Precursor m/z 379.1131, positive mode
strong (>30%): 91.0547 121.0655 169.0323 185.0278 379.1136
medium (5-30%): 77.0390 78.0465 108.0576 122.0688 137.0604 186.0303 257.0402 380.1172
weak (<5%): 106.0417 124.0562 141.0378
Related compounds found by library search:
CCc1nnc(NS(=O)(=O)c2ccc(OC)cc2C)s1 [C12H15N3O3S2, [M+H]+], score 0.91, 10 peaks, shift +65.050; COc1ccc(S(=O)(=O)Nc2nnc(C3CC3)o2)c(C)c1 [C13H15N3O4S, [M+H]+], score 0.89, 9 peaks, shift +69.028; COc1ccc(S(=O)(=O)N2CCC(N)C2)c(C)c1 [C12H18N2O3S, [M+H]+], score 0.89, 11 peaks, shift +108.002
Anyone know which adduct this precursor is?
[M+H]+
What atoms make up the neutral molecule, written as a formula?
C18H19FN2O4S
Which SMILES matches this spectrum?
COc1ccc(S(=O)(=O)NC2CCN(c3ccccc3F)C2=O)c(C)c1
Instrument:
Bruker timsTOF Pro 2
Collision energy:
stepped 20/40/60 eV
CCS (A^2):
186.2
